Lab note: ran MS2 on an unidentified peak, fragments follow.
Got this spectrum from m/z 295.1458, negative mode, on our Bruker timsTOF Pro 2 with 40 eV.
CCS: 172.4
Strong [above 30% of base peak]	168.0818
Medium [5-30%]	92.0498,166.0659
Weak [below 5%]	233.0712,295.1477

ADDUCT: [M-H]-
NEUTRAL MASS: 296.1525
PRECURSOR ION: C18H19N2O2-
FORMULA: C18H20N2O2
SMILES: O=C(NCC1CCCO1)c1ccccc1Nc1ccccc1
NAME: N-[(oxolan-2-yl)methyl]-2-(phenylamino)benzamide
